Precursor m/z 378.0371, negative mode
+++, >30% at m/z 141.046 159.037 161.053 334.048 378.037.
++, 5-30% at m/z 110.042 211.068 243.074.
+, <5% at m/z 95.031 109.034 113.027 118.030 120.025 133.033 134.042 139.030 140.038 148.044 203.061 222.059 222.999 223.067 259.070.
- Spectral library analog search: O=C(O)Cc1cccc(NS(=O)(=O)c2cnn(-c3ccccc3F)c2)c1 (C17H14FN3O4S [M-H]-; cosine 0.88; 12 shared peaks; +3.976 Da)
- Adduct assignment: [M-H]-
- Neutral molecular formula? C16H11F2N3O4S
- Neutral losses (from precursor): CO2 (carbon dioxide) to 334.048
- Sum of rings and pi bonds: 12
- Functional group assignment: carboxylic acid; aniline nitrogen; sulfonamide; benzene ring; pyrazole; aryl fluoride
- Structure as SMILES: O=C(O)c1cc(F)ccc1NS(=O)(=O)c1cnn(-c2ccccc2F)c1
- Instrument: Bruker timsTOF Pro 2
- CE: stepped 20/40/60 eV
- Collision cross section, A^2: 178.0
